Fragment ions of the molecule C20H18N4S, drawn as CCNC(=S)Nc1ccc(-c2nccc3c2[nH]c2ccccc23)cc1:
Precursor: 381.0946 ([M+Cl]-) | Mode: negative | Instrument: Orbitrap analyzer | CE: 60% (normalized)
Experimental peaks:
311.1289, 202
300.0588, 532
283.0977, 173
282.0898, 803
281.0822, 85
258.1024, 999 "C17H12N3-"
57.9750, 504 "CNS-"
